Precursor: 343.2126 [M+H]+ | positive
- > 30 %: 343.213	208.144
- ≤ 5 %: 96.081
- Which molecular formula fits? C19H26N4O2
- Determine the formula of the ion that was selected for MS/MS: C19H27N4O2+
- What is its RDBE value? 9
- Proposed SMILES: CC(C)c1nnc(C2CCN(CC(=O)NCc3ccccc3)CC2)o1
- Instrument: Orbitrap ID-X
- Energy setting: 20% (normalized)
